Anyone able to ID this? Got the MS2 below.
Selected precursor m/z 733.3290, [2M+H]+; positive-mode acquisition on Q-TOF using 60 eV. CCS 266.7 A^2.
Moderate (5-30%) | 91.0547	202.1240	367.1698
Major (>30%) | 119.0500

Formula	C18H26N2O4S
Smiles	Cc1ccc(C(=O)N2CCC(NS(=O)(=O)CC3CCCO3)CC2)cc1
